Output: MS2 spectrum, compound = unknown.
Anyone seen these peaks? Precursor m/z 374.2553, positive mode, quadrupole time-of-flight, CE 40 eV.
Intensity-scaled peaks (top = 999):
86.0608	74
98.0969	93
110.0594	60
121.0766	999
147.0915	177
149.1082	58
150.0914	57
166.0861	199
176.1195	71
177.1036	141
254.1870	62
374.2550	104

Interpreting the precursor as [M+H]+ gives M = 374.2553 - 1.0073, i.e. 373.2480 Da.
The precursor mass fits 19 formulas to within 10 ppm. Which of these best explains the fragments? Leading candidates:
C20H31N5O2 +0.7 ppm, 100%
C18H30F3N5 +7.2 ppm, 96%
C15H29F2N9 -9.0 ppm, 96%
A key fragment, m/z 86.0608, matches C4H8NO+ derived from C20H31N5O2 and has no counterpart in C18H30F3N5.
The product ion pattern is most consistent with C20H31N5O2 (mass error +0.7 ppm, RDBE 8).
Product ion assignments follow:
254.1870 C13H24N3O2+, loss of C7H8N2
177.1036 C10H13N2O+, loss of C10H19N3O
176.1195 C10H14N3+, loss of C10H18N2O2
166.0861 C9H12NO2+, loss of C11H20N4
147.0915 C9H11N2+, loss of C11H21N3O2
121.0766 C7H9N2+, loss of C13H23N3O2
110.0594 C6H8NO+, loss of C14H24N4O
98.0969 C6H12N+, loss of C14H20N4O2
86.0608 C4H8NO+, loss of C16H24N4O
Fragments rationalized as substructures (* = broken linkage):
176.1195 *CN1CCN(c2ccccn2)CC1
147.0915 *CCN(CC*)c1ccccn1
110.0594 *C(=O)N1CCCC(*)C1
98.0969 *CC1CCCN(*)C1
Everything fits O=C(C1CNCCO1)N1CCCC(CN2CCN(c3ccccn3)CC2)C1, a C20H31N5O2 molecule.
